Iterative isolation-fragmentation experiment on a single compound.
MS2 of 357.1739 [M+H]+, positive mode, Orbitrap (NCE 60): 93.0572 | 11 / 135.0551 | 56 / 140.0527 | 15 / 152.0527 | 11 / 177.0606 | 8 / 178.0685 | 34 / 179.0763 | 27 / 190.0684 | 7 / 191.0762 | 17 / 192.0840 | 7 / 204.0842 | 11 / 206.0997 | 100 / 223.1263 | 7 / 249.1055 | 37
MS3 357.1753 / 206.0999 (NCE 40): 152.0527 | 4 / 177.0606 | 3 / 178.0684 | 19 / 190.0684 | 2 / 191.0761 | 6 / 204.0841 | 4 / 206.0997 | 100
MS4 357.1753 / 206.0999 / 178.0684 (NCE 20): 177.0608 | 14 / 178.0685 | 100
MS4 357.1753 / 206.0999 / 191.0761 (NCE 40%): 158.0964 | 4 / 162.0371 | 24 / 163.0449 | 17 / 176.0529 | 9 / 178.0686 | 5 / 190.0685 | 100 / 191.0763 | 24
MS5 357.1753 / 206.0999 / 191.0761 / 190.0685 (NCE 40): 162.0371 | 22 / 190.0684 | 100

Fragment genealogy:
C19H25N4OS+, minus C7H9N3O gives C12H16NS+, minus C2H4 gives C10H12NS+
C19H25N4OS+, minus C7H9N3O gives C12H16NS+, minus CH3 gives C11H13NS+, minus H gives C11H12NS+
formula	C19H24N4OS
smiles	O=C(NCc1ccncc1)N1CCC(c2nc3c(s2)CCCC3)CC1
